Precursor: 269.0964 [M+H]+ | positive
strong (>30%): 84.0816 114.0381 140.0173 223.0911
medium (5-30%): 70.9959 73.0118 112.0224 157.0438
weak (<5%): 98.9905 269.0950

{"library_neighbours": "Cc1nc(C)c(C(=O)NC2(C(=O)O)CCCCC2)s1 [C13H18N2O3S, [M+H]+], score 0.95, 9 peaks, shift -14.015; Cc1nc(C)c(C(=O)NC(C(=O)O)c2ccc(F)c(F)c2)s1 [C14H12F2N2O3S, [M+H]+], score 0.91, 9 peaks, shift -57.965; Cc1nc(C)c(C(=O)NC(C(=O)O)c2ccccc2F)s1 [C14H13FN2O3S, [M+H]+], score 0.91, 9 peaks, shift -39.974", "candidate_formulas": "C12H16N2O3S (+3.6 ppm), C7H17ClN6OS (+6.8 ppm), C9H20N2O3S2 (-9.0 ppm), C7H14F2N6OS (-9.9 ppm); 29 CHNOPSFCl formulas within 10 ppm", "formula": "C12H16N2O3S", "precursor_ion": "C12H17N2O3S+", "fragments": "223.0911 C11H15N2OS+; 157.0438 C6H9N2OS+; 140.0173 C6H6NOS+; 114.0381 C5H8NS+; 84.0816 C5H10N+", "smiles": "Cc1nc(C)c(C(=O)NC2(C(=O)O)CCCC2)s1", "instrument": "Bruker timsTOF Pro 2", "collision_energy": "40 eV", "ccs": "162.1"}
